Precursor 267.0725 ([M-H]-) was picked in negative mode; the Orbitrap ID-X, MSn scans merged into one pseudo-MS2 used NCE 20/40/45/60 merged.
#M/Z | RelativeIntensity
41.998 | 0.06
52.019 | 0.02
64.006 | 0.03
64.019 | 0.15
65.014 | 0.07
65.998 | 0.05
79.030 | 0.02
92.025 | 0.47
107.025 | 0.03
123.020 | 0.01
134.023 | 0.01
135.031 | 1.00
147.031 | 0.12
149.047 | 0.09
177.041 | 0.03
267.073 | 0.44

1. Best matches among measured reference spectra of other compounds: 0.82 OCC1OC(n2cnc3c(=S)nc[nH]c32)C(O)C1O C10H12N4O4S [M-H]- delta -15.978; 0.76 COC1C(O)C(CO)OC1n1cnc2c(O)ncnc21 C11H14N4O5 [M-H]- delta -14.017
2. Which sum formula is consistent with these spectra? C10H12N4O5
3. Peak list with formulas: 149.047 C6H5N4O-; 147.031 C6H3N4O-; 135.031 C5H3N4O-
4. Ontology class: Pyrazolo3,4-dpyrimidine glycosides
5. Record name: (2R,3S,4R,5R)-2-(hydroxymethyl)-5-(4-hydroxypyrazolo[3,4-d]pyrimidin-1-yl)oxolane-3,4-diol
6. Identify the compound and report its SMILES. OCC1OC(n2ncc3c(O)ncnc32)C(O)C1O
